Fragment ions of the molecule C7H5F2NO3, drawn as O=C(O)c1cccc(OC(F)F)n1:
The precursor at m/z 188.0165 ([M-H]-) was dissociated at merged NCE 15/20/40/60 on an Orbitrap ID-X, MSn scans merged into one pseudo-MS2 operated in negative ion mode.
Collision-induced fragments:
strong (>30%): 94.0296 [C5H4NO-]
medium (5-30%): 41.0031 50.0034 122.0245 [C6H4NO2-] 144.0263 [C6H4F2NO-] 188.0161 [C7H4F2NO3-]
weak (<5%): 40.0191 41.9983 66.0348 [C4H4N-] 76.0191 [C5H2N-] 92.0141 [C5H2NO-] 138.0193 [C6H4NO3-]
